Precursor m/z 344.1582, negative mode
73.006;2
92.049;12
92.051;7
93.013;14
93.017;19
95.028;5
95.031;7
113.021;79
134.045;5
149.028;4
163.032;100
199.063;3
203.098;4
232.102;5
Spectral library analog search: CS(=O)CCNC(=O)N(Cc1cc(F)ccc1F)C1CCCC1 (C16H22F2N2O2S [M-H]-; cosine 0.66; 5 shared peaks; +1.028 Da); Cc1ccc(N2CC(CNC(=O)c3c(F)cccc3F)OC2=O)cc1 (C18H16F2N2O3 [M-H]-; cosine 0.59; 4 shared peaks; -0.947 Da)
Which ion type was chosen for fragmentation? [M-H]-
Candidate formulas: C19H21F2N3O (+0.6 ppm), C14H27N5OS2 (-0.7 ppm), C12H28ClN3O6 (-3.4 ppm), C14H21F6N3 (+4.4 ppm), C13H23F4N3O3 (-6.0 ppm); 45 CHNOPSFCl formulas within 10 ppm
Q: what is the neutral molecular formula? C19H21F2N3O
Main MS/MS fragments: 232.102 C13H13FN2O-; 163.032 C8H4FN2O-; 113.021 C6H3F2-; 93.013 C6H2F-; 92.049 C6H6N-
Count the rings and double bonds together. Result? 10
Groups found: urea, benzene ring, pyridine, aryl fluoride
Resolved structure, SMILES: O=C(NCc1cccnc1)N(Cc1cc(F)ccc1F)C1CCCC1
Instrument: Bruker timsTOF Pro 2
Collision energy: 40 eV
CCS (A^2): 184.3
